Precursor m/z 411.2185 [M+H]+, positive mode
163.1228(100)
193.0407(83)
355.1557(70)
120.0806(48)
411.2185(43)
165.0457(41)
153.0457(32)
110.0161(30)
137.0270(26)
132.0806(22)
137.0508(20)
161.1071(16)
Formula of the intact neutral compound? C23H27FN4O2. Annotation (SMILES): CC(C)(C)n1c(=O)c2ccc(F)cc2n1CC(=O)N1CCN(c2ccccc2)CC1. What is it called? 2-TERT-BUTYL-6-FLUORO-1-[2-OXO-2-(4-PHENYLPIPERAZIN-1-YL)ETHYL]-2,3-DIHYDRO-1H-INDAZOL-3-ONE. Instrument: Orbitrap ID-X, MSn scans merged into one pseudo-MS2. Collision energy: NCE 20/30/40/60 merged.
